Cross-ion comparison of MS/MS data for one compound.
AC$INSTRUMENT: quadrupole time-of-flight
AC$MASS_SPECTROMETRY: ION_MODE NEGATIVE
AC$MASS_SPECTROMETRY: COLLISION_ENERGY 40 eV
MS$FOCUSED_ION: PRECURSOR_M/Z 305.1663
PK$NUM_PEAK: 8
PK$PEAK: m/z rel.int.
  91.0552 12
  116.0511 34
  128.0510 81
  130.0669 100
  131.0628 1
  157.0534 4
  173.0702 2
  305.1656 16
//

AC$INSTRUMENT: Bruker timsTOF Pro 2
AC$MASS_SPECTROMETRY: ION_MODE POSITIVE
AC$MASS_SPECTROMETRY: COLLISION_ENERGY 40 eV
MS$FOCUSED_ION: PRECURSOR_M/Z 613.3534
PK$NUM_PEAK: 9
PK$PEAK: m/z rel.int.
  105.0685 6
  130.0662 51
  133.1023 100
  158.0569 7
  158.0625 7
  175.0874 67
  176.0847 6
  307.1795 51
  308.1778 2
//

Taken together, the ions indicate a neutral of 306.1736 from 305.1663 as [M-H]-; 306.1731 from 613.3534 as [2M+H]+.
FORMULA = C20H22N2O
FRAGMENTS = from the [2M+H]+ precursor, 175.0874 C10H11N2O+, 158.0625 C10H8NO+, 133.1023 C10H13+, 130.0662 C9H8N+
NAME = 2-(1H-indol-3-yl)-N-[1-(4-methylphenyl)propyl]acetamide
SMILES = N(C(=O)Cc1c[nH]c2ccccc12)C(CC)c1ccc(C)cc1
